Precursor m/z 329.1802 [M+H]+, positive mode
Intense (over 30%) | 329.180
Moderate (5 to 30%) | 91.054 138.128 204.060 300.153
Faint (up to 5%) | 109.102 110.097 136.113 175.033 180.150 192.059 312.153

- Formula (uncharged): C18H24N4S
- For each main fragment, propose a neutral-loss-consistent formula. 300.153 C17H22N3S+; 204.060 C10H10N3S+; 192.059 C9H10N3S+; 138.128 C9H16N+; 91.054 C7H7+
- Unsaturation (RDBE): 9
- Translate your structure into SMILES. c1cccc(Cc2nnc(N3CCCC(C4CCNC4)C3)s2)c1
- Instrument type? Bruker timsTOF Pro 2
- Which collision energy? stepped 20/40/60 eV
- CCS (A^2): 180.2
